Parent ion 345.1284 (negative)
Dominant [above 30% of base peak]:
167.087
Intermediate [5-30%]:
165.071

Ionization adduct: [M-H]-. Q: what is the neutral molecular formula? C18H22N2O3S. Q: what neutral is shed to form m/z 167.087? C5H10N2O3S. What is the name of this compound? N-(2,2-diphenylethyl)morpholine-4-sulfonamide. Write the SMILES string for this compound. O=S(=O)(NCC(c1ccccc1)c1ccccc1)N1CCOCC1. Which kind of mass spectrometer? Bruker timsTOF Pro 2. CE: 40 eV. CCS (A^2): 184.2.
